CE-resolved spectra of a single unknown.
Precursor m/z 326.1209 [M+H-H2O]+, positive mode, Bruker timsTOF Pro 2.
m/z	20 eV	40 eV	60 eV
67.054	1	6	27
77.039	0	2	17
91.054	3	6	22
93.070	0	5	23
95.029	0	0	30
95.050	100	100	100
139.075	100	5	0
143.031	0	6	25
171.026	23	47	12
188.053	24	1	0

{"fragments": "188.053 C8H8F2NO2+, 171.026 C8H5F2O2+, 143.031 C7H5F2O+, 139.075 C8H11O2+, 95.050 C6H7O+, 95.029 C6H4F+, 93.070 C7H9+, 91.054 C7H7+", "formula": "C16H19F2NO5", "smiles": "O=C(NCC(C(=O)O)C1CCOCC1)c1c(F)ccc(OC)c1F"}
